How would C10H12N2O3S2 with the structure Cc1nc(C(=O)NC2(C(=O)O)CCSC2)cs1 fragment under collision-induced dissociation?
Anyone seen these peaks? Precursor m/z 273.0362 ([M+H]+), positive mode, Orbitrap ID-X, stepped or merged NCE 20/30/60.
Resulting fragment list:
44.0493:2 44.9792:2 56.9791:11 84.9738:4 85.0104:9 87.0262:2 98.0055:4 102.0372:8 126.0007:15 131.0162:2 143.0275:3 144.0112:96 157.0106:2 184.0251:4 194.9902:4 209.0203:19 227.0308:100 273.0363:9
